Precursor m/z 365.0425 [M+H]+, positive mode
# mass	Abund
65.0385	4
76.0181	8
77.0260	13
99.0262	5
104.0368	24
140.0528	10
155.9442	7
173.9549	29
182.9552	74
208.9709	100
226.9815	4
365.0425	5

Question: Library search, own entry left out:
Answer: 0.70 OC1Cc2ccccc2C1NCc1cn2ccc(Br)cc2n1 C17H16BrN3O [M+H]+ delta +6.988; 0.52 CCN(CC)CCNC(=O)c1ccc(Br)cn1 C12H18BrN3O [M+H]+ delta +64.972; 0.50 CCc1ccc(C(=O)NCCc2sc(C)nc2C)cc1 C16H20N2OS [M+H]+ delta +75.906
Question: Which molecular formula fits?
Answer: C15H17BrN4S
Question: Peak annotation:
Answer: 208.9709 C8H6BrN2+, 140.0528 C7H10NS+
Question: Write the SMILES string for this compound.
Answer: Cc1nc(C)c(CCNCc2cn3ccc(Br)cc3n2)s1
Question: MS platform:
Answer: Orbitrap ID-X, MSn scans merged into one pseudo-MS2
Question: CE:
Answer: merged NCE 20/30/40/60
